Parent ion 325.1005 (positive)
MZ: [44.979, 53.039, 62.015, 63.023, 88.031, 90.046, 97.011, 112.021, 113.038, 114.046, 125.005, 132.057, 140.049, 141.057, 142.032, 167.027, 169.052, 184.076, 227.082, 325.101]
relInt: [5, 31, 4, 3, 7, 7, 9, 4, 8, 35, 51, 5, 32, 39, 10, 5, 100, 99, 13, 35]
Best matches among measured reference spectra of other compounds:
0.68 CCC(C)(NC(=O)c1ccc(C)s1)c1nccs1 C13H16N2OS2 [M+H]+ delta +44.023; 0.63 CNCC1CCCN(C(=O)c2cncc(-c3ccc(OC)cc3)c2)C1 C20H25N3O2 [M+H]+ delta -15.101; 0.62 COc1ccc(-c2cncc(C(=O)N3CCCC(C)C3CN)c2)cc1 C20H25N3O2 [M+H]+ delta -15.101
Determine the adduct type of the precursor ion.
[M+H]+
Elemental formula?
C18H16N2O2S
Annotate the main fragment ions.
184.076 C12H10NO+; 169.052 C11H7NO+; 141.057 C10H7N+; 125.005 C6H5OS+; 114.046 C9H6+
Elucidated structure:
COc1ccc(C=NNC(=O)c2sccc2C)c2ccccc12
Instrument:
Orbitrap ID-X, MSn scans merged into one pseudo-MS2
CE:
stepped or merged NCE 20/30/40/60
